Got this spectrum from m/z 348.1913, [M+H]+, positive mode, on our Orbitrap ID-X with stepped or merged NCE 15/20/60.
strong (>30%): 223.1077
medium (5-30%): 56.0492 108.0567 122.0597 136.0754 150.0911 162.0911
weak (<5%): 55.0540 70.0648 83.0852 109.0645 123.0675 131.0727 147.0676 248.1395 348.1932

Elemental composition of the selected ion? C18H26N3O4+. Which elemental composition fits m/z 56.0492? C3H6N+. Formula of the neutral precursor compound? C18H25N3O4. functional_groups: methoxy, urea, carbamate, benzene ring. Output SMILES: COc1ccc(N2CC(CNC(=O)NC3CCCCC3)OC2=O)cc1.
